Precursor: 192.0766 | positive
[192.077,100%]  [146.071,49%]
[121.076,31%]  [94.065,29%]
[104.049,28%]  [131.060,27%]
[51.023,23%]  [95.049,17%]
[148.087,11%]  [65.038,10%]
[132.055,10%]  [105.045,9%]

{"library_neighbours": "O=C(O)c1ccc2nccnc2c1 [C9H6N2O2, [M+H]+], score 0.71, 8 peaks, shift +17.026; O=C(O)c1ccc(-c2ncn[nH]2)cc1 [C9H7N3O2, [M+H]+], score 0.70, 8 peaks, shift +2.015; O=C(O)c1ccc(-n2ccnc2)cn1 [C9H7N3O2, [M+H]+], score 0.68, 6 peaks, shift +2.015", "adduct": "[M+H]+", "neutral_mass": "191.0695", "formula": "C9H9N3O2", "fragments": "148.087 C8H10N3+; 146.071 C8H8N3+; 131.060 C8H7N2+", "smiles": "Cc1cnc2nn(CC(=O)O)cc2c1", "instrument": "Orbitrap ID-X, MSn scans merged into one pseudo-MS2", "collision_energy": "NCE 20/40/45/60 merged"}
